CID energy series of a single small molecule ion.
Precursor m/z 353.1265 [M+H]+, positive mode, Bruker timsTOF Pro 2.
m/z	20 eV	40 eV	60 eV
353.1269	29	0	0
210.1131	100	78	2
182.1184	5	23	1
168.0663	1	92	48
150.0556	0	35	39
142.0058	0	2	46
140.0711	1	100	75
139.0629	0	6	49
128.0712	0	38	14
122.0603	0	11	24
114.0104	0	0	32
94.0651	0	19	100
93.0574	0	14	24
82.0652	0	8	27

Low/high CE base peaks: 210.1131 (C11H16NO3+) / 94.0651 (C6H8N+).
Fragments: 210.1131 C11H16NO3+; 182.1184 C10H16NO2+; 168.0663 C8H10NO3+; 150.0556 C8H8NO2+; 142.0058 C6H5ClNO+; 140.0711 C7H10NO2+; 128.0712 C6H10NO2+; 122.0603 C7H8NO+
Formula: C17H21ClN2O4
Smiles: CC1CC(N2CCC(C(=O)Nc3cc(Cl)ccc3O)CC2)C(=O)O1
